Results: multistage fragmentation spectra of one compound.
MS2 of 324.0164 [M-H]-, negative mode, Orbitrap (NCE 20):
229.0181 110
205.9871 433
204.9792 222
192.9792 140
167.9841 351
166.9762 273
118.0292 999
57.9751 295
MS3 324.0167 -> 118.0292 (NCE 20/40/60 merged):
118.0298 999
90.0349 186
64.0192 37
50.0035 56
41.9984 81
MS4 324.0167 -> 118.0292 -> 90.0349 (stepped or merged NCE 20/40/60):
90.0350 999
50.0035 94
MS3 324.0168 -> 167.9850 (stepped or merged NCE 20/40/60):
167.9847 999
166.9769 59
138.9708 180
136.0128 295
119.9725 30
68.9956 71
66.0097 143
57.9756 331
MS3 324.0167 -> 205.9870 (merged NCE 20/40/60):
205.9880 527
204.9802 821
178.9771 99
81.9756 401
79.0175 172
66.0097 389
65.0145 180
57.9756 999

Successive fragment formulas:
C12H5F3N5OS- -(C5HF3N4S)-> C7H4NO- -(CO)-> C6H4N-
1. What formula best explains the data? C12H6F3N5OS
2. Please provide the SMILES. s1c(Cc2noc3ccccc23)nn2c(C(F)(F)F)nnc12
